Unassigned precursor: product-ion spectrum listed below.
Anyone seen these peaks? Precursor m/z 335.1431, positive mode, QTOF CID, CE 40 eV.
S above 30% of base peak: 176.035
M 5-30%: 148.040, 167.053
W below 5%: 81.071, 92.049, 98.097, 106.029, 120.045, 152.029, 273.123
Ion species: [M+H]+
Formula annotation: C17H22N2O3S
Detected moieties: amide, lactam, thioether, benzene ring
Q: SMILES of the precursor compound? CCSC1CCCCN(C(=O)c2ccc3c(c2)OCC(=O)N3)C1
